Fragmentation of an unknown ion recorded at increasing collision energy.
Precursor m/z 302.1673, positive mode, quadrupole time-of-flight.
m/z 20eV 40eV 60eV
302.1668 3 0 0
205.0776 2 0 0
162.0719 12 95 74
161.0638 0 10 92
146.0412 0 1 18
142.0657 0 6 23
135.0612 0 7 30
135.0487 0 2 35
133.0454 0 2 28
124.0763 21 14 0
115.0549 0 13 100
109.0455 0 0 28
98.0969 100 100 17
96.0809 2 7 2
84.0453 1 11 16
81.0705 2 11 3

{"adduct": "[M+H]+", "fragments": "162.0719 C10H9FN+, 161.0638 C10H8FN+, 146.0412 C9H5FN+, 135.0487 C8H6FN+, 133.0454 C9H6F+, 124.0763 C7H10NO+, 109.0455 C7H6F+, 98.0969 C6H12N+", "formula": "C17H20FN3O", "smiles": "c1(F)ccc2[nH]cc(CCNC(=O)N(CC=C)C3CC3)c2c1", "name": "3-cyclopropyl-1-[2-(5-fluoro-1H-indol-3-yl)ethyl]-3-(prop-2-en-1-yl)urea"}
